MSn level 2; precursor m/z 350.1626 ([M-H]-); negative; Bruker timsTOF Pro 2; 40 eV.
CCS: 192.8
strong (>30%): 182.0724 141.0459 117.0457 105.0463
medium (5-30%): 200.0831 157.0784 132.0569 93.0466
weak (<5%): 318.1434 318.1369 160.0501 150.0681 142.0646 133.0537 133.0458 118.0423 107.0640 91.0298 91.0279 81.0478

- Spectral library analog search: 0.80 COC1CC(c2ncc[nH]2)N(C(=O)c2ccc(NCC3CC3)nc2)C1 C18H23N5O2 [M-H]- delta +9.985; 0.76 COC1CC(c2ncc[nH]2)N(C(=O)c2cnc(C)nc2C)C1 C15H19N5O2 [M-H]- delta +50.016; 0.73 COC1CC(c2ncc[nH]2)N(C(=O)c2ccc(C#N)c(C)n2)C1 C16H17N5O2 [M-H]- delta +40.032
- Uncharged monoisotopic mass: 351.1695
- Formulas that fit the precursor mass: C19H21N5O2 (+1.0 ppm), C18H25NO6 (+4.8 ppm), C17H31Cl2NO2 (-9.4 ppm); 40 CHNOPSFCl formulas within 10 ppm
- What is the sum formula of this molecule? C19H21N5O2
- For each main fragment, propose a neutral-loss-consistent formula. 200.0831 C11H10N3O-; 182.0724 C11H8N3-; 157.0784 C10H9N2-; 141.0459 C9H5N2-; 132.0569 C7H6N3-; 117.0457 C7H5N2-; 105.0463 C6H5N2-; 93.0466 C5H5N2-
- Putative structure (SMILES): COC1CC(c2ncc[nH]2)N(C(=O)c2ccc(-n3nccc3C)cc2)C1
